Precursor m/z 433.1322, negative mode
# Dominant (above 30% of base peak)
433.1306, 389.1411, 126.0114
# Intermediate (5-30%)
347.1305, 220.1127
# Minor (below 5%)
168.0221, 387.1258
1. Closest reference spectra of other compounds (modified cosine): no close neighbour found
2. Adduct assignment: [M-H]-
3. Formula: C25H23ClN2O3
4. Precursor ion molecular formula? C25H22ClN2O3-
5. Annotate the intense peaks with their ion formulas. 389.1411 C24H22ClN2O-, 347.1305 C22H20ClN2-, 126.0114 C6H5ClN-
6. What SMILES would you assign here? CC(=O)N1c2ccc(-c3ccc(C(=O)O)cc3)cc2C(Nc2ccc(Cl)cc2)CC1C
7. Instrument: Orbitrap ID-X, MSn scans merged into one pseudo-MS2
8. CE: merged NCE 20/30/40/60
